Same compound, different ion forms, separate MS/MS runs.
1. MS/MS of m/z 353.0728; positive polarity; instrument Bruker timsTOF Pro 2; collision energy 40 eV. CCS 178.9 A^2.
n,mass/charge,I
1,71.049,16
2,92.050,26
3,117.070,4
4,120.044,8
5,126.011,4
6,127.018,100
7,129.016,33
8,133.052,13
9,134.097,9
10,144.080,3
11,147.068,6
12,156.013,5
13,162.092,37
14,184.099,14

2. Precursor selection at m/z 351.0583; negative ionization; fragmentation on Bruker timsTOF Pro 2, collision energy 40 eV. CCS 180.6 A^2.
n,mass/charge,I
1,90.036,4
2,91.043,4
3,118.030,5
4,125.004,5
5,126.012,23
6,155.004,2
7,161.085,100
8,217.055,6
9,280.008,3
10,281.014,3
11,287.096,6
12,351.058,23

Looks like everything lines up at 352.0655 from 353.0728 as [M+H]+, 352.0656 from 351.0583 as [M-H]- neutral.
Formula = C16H17ClN2O3S
Fragments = from the [M-H]- precursor, 126.012 C6H5ClN-, 118.030 C7H4NO-, 91.043 C6H5N-, 90.036 C6H4N-
Smiles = CCCC(=O)Nc1cccc(S(=O)(=O)Nc2cccc(Cl)c2)c1
Name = N-{3-[(3-chlorophenyl)sulfamoyl]phenyl}butanamide
